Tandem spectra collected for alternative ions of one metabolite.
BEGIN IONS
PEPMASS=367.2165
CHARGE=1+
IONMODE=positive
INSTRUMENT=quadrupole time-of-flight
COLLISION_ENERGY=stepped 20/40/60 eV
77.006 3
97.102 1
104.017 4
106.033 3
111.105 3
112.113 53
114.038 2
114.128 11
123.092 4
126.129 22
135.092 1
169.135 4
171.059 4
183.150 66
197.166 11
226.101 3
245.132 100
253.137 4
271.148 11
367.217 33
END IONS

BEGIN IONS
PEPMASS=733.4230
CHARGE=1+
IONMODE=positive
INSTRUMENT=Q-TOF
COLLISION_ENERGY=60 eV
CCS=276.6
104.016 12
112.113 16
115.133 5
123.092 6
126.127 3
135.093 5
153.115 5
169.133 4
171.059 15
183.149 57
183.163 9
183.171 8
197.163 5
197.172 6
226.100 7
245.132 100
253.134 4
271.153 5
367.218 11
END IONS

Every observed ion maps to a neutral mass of 366.2092 from 367.2165 as [M+H]+; 366.2079 from 733.4230 as [2M+H]+.
1. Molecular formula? C18H30N4O2S
2. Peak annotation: from the [2M+H]+ precursor, 245.132 C11H21N2O2S+; 226.100 C10H16N3OS+; 183.149 C10H19N2O+; 112.113 C7H14N+; 104.016 C3H6NOS+
3. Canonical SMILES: N1(C(=O)CN2CCS(=O)CC2c2cnn(CC)c2)C(C)CCCC1C
4. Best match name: 4-[2-(2,6-dimethylpiperidin-1-yl)-2-oxoethyl]-3-(1-ethyl-1H-pyrazol-4-yl)-1lambda4-thiomorpholin-1-one
